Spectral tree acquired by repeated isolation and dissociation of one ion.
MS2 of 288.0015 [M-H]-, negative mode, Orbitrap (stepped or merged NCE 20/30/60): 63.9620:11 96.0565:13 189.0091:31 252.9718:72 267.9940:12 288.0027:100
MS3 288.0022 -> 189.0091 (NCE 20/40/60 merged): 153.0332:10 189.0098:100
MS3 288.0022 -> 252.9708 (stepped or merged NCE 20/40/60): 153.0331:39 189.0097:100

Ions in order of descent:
C10H8ClFN3O2S- -(CH4F)-> C9H4ClN3O2S-
Top-ranked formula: C10H9ClFN3O2S
Molecular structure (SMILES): Cn1ccc(NS(=O)(=O)c2cccc(Cl)c2F)n1
